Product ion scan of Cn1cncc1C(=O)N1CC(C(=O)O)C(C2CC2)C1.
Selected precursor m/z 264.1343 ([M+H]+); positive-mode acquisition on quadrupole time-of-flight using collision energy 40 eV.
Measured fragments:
67.0550=4
70.0294=8
77.0394=16
79.0550=8
81.0454=10
81.0706=10
82.0532=8
83.0611=37
91.0546=18
93.0702=19
95.0242=5
108.0560=9
108.0811=5
109.0400=59
111.0555=14
121.0653=5
138.0667=26
178.0979=50
222.0879=10
264.1348=100
